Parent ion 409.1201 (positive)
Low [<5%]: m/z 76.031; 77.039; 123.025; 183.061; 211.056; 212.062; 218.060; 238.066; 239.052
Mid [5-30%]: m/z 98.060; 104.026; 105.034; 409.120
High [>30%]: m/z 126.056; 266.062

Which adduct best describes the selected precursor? [M+H]+
State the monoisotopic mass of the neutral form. 408.1121
Candidate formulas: C23H21O5P (+0.4 ppm), C22H17FN2O5 (+1.7 ppm), C16H26FN2O3PS2 (+5.3 ppm), C20H25ClN2OS2 (+7.7 ppm), C15H24ClF3O7 (-8.4 ppm); 211 CHNOPSFCl formulas within 10 ppm
Assigned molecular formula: C22H17FN2O5
Key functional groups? ester; imide; benzene ring; aryl fluoride
Any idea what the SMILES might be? O=C(OCCN1C(=O)CCC1=O)c1ccccc1-c1ncc(-c2ccc(F)cc2)o1
Which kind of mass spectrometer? Bruker timsTOF Pro 2
Which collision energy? stepped 20/40/60 eV
Collision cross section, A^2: 194.7
